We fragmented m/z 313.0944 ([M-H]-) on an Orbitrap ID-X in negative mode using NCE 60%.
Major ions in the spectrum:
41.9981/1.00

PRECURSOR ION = C15H13N4O4-
DIAGNOSTIC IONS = 41.9981 = cyanate
FORMULA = C15H14N4O4
SMILES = N1CC2(CC1=O)CN(C(=O)c1ccc(-c3noc(=O)[nH]3)cc1)C2
